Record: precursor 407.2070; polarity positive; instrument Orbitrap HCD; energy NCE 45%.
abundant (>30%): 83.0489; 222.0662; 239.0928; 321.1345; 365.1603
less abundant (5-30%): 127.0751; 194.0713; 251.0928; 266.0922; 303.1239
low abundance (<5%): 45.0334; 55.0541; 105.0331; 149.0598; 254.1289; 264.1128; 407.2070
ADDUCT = [M+H]+
FRAGMENTS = 321.1345 C18H17N4O2+; 222.0662 C13H8N3O+; 83.0489 C5H7O+
FORMULA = C23H26N4O3
RDBE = 13
GROUPS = amide, benzene ring, pyridine, piperidine, imidazole
SMILES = CC(C)n1c(-c2cccc(C(=O)N3CCC4(CC3)OCCO4)c2)nc2cccnc21
